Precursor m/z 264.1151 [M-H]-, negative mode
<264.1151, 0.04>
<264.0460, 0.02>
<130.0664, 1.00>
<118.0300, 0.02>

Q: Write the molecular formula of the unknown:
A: C16H15N3O
Q: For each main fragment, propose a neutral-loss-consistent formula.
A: 130.0664 C9H8N-
Q: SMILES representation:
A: Cc1ccncc1NC(=O)C(C)c1cccc(C#N)c1
Q: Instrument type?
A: Orbitrap ID-X
Q: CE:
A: NCE 20%
